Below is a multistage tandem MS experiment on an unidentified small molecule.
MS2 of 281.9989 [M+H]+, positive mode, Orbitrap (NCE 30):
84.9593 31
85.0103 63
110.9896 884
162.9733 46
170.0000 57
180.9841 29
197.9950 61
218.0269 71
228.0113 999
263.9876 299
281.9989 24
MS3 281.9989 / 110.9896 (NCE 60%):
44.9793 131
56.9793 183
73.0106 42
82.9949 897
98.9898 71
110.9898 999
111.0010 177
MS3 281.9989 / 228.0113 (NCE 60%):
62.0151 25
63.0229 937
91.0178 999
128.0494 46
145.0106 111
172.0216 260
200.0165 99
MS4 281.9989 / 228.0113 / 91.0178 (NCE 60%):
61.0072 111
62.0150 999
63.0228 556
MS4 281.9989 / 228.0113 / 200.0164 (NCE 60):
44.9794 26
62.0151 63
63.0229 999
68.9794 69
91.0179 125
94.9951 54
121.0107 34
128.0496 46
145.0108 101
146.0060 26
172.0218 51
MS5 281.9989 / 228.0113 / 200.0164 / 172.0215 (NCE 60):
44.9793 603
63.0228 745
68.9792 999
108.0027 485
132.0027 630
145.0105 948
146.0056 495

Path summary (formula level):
C12H9ClNO3S+, minus C7H6ClNO2 gives C5H3OS+
C12H9ClNO3S+, minus ClH3O gives C12H6NO2S+, minus C6H3NOS gives C6H3O+
C12H9ClNO3S+, minus ClH3O gives C12H6NO2S+, minus CO gives C11H6NOS+, minus CO gives C10H6NS+
formula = C12H8ClNO3S
smiles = O=C(O)c1ccc(Cl)c(NC(=O)c2cccs2)c1
name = 4-chloro-3-(thiophene-2-amido)benzoic acid
